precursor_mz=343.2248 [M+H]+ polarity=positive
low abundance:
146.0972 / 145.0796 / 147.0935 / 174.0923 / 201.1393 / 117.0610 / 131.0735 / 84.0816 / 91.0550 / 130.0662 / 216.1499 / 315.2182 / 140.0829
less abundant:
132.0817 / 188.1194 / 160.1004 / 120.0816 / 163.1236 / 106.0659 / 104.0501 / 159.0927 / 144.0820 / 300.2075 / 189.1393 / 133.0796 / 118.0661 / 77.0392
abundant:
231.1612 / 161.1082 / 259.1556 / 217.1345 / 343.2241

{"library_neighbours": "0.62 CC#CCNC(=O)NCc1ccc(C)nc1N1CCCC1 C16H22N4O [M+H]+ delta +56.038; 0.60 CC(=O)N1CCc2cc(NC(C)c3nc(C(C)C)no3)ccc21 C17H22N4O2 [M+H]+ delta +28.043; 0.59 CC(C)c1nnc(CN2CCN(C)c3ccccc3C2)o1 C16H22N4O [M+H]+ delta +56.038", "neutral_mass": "342.2168", "formula": "C18H26N6O", "rdbe": "9", "smiles": "CC(C(=O)N1CCN(c2ccccc2)CC1)n1nnnc1C(C)(C)C", "name": "2-(5-tert-butyl-1H-1,2,3,4-tetrazol-1-yl)-1-(4-phenylpiperazin-1-yl)propan-1-one", "instrument": "Bruker timsTOF Pro 2", "collision_energy": "20/40/60 eV combined", "ccs": "179.0"}
